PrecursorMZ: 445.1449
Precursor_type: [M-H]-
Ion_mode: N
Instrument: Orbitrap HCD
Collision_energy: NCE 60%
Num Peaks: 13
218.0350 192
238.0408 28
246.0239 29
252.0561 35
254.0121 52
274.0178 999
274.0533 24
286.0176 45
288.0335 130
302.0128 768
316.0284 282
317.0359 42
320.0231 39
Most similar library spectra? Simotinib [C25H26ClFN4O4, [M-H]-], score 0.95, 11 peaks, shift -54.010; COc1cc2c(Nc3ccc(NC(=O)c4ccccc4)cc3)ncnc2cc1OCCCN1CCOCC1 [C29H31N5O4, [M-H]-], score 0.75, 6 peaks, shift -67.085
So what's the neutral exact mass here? 446.1521
Top-ranked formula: C22H24ClFN4O3
Formula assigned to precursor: C22H23ClFN4O3-
Best-matching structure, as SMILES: COc1cc2ncnc(Nc3ccc(F)c(Cl)c3)c2cc1OCCCN1CCOCC1
Record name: Gefitinib
